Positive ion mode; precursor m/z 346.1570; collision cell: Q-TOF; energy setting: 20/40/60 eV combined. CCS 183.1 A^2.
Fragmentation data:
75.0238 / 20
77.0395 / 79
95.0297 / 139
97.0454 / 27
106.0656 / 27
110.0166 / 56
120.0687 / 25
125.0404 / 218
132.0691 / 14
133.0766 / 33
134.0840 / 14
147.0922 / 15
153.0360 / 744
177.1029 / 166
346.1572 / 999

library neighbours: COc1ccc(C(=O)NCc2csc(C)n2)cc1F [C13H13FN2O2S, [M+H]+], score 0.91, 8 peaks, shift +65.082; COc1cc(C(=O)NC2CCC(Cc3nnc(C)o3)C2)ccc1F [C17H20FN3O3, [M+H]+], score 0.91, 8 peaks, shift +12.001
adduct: [M+H]+
formula: C18H20FN3O3
fragments: 153.0360 C8H6FO2+, 133.0766 C8H9N2+, 125.0404 C7H6FO+, 95.0297 C6H4F+
rdbe: 10
smiles: COc1cc(C(=O)NCc2cccc(N3CCOCC3)n2)ccc1F
